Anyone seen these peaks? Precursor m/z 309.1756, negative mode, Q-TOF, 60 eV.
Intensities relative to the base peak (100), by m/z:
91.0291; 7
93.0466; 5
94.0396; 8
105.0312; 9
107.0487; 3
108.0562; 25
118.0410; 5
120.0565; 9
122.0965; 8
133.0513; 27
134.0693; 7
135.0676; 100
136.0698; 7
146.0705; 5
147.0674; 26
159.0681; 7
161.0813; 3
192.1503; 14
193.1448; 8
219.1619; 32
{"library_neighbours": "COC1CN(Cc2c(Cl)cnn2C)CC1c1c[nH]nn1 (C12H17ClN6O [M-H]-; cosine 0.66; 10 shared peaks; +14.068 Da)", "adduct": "[M-H]-", "candidate_formulas": "C15H32ClO2P (+0.1 ppm), C15H26N4OS (+0.5 ppm), C14H28ClFN2O2 (+1.7 ppm), C14H30O5S (+4.8 ppm); 19 CHNOPSFCl formulas within 10 ppm", "formula": "C15H26N4OS", "fragments": "192.1503 C11H18N3-; 147.0674 C7H7N4-; 135.0676 C6H7N4-; 133.0513 C6H5N4-; 120.0565 C6H6N3-; 108.0562 C5H6N3-; 105.0312 C5H3N3-; 94.0396 C4H4N3-", "groups": "alcohol; thioether; pyrimidine", "smiles": "C(CO)(CC(C)(C)C)Nc1cc(N2CCSCC2)ncn1"}
